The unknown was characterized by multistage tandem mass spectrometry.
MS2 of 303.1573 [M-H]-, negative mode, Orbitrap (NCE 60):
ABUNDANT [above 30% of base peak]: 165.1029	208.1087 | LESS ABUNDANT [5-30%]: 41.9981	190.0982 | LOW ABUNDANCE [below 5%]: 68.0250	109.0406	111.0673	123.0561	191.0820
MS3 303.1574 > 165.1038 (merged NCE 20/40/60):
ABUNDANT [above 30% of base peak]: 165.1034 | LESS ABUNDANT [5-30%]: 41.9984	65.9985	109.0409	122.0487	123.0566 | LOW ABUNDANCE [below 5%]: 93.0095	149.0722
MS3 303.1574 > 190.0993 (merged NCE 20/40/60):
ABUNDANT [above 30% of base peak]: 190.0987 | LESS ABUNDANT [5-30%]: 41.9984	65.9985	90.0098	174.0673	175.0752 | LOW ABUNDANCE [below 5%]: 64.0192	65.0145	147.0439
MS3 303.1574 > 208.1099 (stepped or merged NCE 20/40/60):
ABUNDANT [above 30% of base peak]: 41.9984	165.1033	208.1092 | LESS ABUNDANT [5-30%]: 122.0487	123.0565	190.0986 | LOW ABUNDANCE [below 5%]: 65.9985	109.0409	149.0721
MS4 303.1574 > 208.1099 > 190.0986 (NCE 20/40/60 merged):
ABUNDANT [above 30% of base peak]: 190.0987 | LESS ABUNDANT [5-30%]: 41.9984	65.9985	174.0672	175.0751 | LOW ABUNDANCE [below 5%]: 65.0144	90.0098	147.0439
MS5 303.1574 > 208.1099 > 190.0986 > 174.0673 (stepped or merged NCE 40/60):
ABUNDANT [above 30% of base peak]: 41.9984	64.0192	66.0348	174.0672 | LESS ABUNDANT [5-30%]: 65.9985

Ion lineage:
C14H19N6O2- -(C5H6N4O)-> C9H13N2O-
C14H19N6O2- -(C4H7N3O)-> C10H12N3O-
C14H19N6O2- -(C4H5N3)-> C10H14N3O2- -(H2O)-> C10H12N3O- -(CH4)-> C9H8N3O-
1. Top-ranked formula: C14H20N6O2
2. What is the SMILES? Cc1nc(C(C)(C)C)[nH]c(=O)c1C(=O)NC(C)c1ncn[nH]1
